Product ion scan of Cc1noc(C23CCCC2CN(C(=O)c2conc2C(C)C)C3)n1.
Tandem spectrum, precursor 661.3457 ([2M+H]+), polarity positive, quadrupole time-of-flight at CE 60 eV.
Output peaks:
# abundant, >30%
96.008	138.055	194.130	331.178
# less abundant, 5-30%
68.014	192.111
